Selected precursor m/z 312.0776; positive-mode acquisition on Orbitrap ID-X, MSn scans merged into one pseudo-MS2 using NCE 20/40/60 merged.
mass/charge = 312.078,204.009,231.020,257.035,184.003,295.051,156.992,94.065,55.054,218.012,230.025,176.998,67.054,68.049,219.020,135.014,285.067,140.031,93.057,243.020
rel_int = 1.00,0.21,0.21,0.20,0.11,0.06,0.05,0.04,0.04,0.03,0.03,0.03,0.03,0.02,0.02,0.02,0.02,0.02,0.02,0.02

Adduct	[M+H]+
Formula	C14H12F3N3S
Fragments	295.051 C14H10F3N2S+, 257.035 C11H8F3N2S+, 231.020 C9H6F3N2S+, 218.012 C8H5F3N2S+, 204.009 C8H5F3NS+, 184.003 C8H4F2NS+, 94.065 C6H8N+, 55.054 C4H7+
Smiles	N#CC1CCN(c2nc3ccc(C(F)(F)F)cc3s2)CC1
